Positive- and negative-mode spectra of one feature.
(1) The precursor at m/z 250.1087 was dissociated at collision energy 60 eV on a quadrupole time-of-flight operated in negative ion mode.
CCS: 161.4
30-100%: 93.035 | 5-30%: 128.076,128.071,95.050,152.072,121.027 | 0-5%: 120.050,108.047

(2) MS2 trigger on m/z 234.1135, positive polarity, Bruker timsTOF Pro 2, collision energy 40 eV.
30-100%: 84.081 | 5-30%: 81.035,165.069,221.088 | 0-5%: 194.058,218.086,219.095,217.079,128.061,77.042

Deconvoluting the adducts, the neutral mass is 251.1160 from 250.1087 as [M-H]-; 251.1168 from 234.1135 as [M+H-H2O]+.
Formula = C13H17NO4
Fragments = from the [M+H-H2O]+ precursor, 84.081 C5H10N+, 81.035 C5H5O+
Smiles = O=C(O)C1CCCCN1C(=O)CCc1ccco1
